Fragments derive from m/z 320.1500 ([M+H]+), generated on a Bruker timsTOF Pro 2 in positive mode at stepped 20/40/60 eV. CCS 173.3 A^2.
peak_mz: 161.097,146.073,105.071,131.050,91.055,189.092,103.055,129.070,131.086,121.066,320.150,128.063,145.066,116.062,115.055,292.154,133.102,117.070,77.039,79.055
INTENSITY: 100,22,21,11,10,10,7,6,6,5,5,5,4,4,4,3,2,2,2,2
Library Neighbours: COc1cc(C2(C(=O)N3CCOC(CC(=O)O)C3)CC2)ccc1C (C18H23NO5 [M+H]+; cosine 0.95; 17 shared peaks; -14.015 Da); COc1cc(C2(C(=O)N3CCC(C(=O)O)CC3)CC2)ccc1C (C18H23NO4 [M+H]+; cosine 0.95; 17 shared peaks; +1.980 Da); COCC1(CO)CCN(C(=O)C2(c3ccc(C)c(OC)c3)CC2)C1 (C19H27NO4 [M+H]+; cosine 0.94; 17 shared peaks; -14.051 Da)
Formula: C17H21NO5
Smiles: COc1cc(C2(C(=O)N3CCOC(C(=O)O)C3)CC2)ccc1C
